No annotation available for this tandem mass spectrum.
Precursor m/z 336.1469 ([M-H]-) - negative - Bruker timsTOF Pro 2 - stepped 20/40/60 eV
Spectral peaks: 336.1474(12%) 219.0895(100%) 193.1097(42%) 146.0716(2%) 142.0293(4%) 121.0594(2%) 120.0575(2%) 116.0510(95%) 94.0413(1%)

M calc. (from [M-H]-): 336.1469 + 1.0073 = 337.1542 Da
Elemental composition C18H19N5O2 (+0.9 ppm, RDBE 12), picked from 38 formulas within 10 ppm.
Interpretation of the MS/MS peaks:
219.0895 C10H11N4O2-, loss of C8H7N
193.1097 C9H13N4O-, loss of C9H5NO
142.0293 C9H4NO-, loss of C9H14N4O
116.0510 C8H6N-, loss of C10H12N4O2
Fragments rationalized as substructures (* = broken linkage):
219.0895 *C(=O)NC1CCOCC1Nc1ccncn1
193.1097 *NC1CCOCC1Nc1ccncn1
142.0293 *C(=O)Cc1cccc(C#N)c1
116.0510 *Cc1cccc(C#N)c1
We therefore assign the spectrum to C(C(=O)NC1CCOCC1Nc1ccncn1)c1cccc(C#N)c1, a compound of formula C18H19N5O2.
